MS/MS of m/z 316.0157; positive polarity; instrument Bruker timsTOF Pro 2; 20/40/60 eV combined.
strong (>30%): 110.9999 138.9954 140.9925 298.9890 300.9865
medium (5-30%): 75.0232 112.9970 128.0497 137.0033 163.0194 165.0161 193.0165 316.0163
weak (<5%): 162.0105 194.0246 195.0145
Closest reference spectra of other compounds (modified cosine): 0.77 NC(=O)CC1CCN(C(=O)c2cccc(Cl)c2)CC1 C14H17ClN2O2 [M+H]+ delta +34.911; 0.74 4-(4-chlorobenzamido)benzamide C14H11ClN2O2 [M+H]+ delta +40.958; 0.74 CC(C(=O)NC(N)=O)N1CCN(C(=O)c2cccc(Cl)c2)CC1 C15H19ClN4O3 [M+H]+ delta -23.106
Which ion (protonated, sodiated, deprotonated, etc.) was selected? [M+H]+
Proposed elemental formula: C11H10ClN3O4S
Best-matching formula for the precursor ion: C11H11ClN3O4S+
Structure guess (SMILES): n1c(CS(=O)(=O)CC(N)=O)noc1-c1ccc(Cl)cc1
